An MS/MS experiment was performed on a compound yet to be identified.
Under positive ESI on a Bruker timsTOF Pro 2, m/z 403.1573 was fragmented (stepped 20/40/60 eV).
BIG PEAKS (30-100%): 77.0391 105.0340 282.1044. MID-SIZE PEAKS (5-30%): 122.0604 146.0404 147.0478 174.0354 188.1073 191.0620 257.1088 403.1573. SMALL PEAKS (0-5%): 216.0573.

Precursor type [M+H]+; M(neutral) = 403.1573 - 1.0073 = 402.1500 Da.
Accurate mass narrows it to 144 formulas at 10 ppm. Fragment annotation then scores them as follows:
C16H19FN10S +0.3 ppm, 100%
C20H20F2N4O3 -0.8 ppm, 100%
C23H19FN4O2 +2.0 ppm, 100%
C23H19FN4O2 and C16H19FN10S explain the fragments about equally well. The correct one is C23H19FN4O2 (+2.0 ppm, RDBE 16).
Going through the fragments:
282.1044 C16H13FN3O+, loss of C7H7NO
188.1073 C12H14NO+, loss of C11H6FN3O
147.0478 C9H6FN+, loss of C14H14N3O2
146.0404 C9H5FN+, loss of C14H15N3O2
122.0604 C7H8NO+, loss of C16H12FN3O
105.0340 C7H5O+, loss of C16H15FN4O; benzoyl
77.0391 C6H5+, loss of C17H15FN4O2; phenyl
Annotation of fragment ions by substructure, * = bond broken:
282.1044 *C1(c2noc(-c3cnc4c(F)cccc4c3)n2)CCCC1
188.1073 *C1(NC(=O)c2ccccc2)CCCC1
147.0478 *c1cnc2c(F)cccc2c1
146.0404 *c1cnc2c(F)cccc2c1
All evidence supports C23H19FN4O2 with the connectivity O=C(NC1(c2noc(-c3cnc4c(F)cccc4c3)n2)CCCC1)c1ccccc1.
